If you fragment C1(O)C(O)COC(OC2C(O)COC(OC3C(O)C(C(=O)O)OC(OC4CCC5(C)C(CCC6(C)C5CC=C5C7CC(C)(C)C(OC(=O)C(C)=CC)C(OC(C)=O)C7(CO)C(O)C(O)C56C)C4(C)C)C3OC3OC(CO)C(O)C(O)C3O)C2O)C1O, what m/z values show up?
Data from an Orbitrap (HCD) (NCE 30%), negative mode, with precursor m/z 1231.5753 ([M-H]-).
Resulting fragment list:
- major (> 30 %): 59.0135 [C2H3O2-] / 71.0135 [C3H3O2-] / 89.0241 [C3H5O3-] / 99.0448 [C5H7O2-] / 101.0240 [C4H5O3-] / 113.0241 [C5H5O3-] / 119.0346 [C4H7O4-]
- moderate (5–30 %): 179.0558 [C6H11O6-]
